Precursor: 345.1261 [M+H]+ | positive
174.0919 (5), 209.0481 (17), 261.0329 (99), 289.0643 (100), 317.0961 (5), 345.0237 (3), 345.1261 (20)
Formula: C18H20N2O3S
Precursor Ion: C18H21N2O3S+
Groups: ester, nitrile, benzene ring, thiazole
Smiles: n1c(-c2ccc(OCCCC)c(C#N)c2)sc(C(=O)OCC)c1C
Instrument: Orbitrap ID-X
Collision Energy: NCE 30
